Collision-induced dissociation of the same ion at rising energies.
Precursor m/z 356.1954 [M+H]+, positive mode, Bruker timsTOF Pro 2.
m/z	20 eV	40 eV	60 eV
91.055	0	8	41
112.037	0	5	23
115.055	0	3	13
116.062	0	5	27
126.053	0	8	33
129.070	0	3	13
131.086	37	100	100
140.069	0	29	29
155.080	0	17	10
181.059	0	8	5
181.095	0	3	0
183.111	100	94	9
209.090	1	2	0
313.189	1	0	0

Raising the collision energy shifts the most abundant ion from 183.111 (C7H14F3N2+) to 131.086 (C10H11+).
{"formula": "C18H24F3N3O", "smiles": "O=C(NCc1ccc2c(c1)CCC2)N1CCCN(CC(F)(F)F)CC1"}
